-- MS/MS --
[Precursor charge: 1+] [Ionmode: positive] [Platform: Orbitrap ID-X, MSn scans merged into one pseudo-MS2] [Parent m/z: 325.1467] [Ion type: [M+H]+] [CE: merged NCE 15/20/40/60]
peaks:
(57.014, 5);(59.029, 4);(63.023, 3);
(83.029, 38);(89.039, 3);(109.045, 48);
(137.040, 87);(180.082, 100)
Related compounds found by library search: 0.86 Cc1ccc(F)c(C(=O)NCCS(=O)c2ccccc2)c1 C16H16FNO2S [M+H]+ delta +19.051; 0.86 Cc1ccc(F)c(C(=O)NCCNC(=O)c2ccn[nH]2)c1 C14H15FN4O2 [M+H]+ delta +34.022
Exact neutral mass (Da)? 324.1386
From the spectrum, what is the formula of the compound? C18H17FN4O
Fragment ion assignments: 180.082 C10H11FNO+; 137.040 C8H6FO+; 109.045 C7H6F+
m/z 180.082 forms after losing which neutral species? C8H7N3
Which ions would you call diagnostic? 109.045 = fluorobenzyl
Any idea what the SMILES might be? Cc1cccc(C(=O)NCCn2cc(-c3ccccc3)nn2)c1F
